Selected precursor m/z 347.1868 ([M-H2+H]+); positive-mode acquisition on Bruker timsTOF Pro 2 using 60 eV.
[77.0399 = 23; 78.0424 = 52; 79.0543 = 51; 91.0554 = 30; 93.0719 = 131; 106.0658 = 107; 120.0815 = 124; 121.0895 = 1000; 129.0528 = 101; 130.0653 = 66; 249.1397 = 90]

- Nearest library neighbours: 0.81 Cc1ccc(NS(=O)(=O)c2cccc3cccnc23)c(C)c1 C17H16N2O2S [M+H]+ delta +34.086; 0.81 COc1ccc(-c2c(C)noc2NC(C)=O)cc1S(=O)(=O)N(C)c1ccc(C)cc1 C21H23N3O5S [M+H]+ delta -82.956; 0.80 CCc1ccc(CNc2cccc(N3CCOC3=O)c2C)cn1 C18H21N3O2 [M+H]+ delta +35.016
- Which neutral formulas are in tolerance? C21H24N4O (+0.5 ppm), C18H25FN4O2 (-2.8 ppm), C18H34ClO2P (-9.5 ppm); 35 CHNOPSFCl formulas within 10 ppm
- Empirical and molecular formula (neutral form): C21H24N4O
- Assign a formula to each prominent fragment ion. 121.0895 C8H11N+; 120.0815 C8H10N+; 93.0719 C7H9+
- What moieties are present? tertiary amine; benzene ring; pyridine
- Molecular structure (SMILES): n1nc(CC)oc1C1Cc2ccccc2CN1Cc1cc(C)cc(C)n1
